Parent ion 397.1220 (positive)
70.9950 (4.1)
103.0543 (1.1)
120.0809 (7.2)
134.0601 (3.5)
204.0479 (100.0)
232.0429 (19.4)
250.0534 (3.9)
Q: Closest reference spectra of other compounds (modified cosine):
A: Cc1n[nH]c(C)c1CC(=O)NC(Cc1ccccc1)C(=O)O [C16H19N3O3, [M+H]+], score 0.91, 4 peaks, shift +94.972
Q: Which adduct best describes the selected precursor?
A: [M+H]+
Q: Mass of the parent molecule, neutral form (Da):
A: 396.1144
Q: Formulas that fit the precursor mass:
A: C21H20N2O4S (+0.9 ppm), C13H16N8O7 (+1.3 ppm), C24H17ClN4 (+1.4 ppm), C18H21FN2O5S (-2.0 ppm), C16H20F4N2O3S (+4.2 ppm); 89 CHNOPSFCl formulas within 5 ppm
Q: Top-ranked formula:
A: C21H20N2O4S
Q: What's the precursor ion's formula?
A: C21H21N2O4S+
Q: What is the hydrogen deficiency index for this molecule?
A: 13
Q: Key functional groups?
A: carboxylic acid, amide, methoxy, benzene ring, thiazole
Q: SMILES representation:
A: COc1ccccc1-c1nc(CC(=O)NC(Cc2ccccc2)C(=O)O)cs1
Q: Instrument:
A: Orbitrap ID-X
Q: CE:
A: NCE 45
